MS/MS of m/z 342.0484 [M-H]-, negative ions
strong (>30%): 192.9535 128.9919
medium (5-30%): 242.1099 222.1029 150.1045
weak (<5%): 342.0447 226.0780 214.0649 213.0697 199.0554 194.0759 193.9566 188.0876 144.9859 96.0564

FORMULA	C14H15ClFN3O2S
FRAGMENTS	192.9535 C6H3ClFO2S-, 128.9919 C6H3ClF-, 96.0564 C4H6N3-
SMILES	O=S(=O)(Cc1nnc2n1CCCCC2)c1ccc(F)c(Cl)c1
INSTRUMENT	Bruker timsTOF Pro 2
COLLISION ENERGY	40 eV
CCS	174.5
